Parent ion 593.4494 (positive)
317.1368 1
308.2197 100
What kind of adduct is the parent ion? [2M+Na]+. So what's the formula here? C16H31NO3. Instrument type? Bruker timsTOF Pro 2. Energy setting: 20/40/60 eV combined. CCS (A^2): 261.7.
